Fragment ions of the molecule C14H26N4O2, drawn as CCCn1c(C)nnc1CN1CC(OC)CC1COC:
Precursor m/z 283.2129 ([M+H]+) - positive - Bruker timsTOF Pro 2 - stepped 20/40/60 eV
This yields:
158.119 / 100% C8H16NO2+; 283.213 / 12% C14H27N4O2+; 94.066 / 5% C6H8N+; 96.081 / 3% C6H10N+; 86.061 / 3% C4H8NO+; 126.093 / 2% C7H12NO+
CCS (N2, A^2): 164.8
